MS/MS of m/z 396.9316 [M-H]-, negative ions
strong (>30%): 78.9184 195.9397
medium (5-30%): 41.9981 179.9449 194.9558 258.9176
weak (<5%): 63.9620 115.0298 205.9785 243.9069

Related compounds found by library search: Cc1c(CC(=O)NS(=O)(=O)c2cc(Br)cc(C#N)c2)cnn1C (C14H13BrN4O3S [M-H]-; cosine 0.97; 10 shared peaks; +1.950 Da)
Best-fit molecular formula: C14H11BrN2O3S2
Rings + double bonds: 10
Molecular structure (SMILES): O=C(Cc1ccsc1C)NS(=O)(=O)c1cc(Br)cc(C#N)c1
Which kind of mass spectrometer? Orbitrap ID-X
Collision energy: NCE 45
